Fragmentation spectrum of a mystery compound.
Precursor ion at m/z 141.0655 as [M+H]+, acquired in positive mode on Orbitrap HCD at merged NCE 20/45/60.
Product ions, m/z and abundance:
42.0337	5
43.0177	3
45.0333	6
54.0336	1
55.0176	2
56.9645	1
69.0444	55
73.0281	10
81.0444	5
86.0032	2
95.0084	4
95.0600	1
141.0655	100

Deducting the [M+H]+ adduct from the precursor gives 141.0655 - 1.0073 = 140.0582 Da.
Tolerance 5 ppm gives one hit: C6H8N2O2, mass error -2.5 ppm, RDBE 4.
Explained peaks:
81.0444 C4H5N2+, loss of acetic acid (C2H4O2)
73.0281 C3H5O2+, loss of C3H4N2
69.0444 C3H5N2+, loss of C3H4O2
45.0333 C2H5O+, loss of C4H4N2O
Fragment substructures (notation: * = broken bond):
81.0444 *Cn1ccnc1
73.0281 *CCC(=O)O
69.0444 *n1ccnc1
Output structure O=C(O)CCn1ccnc1, formula C6H8N2O2.
What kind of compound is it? Organoheterocyclic compounds / Azoles
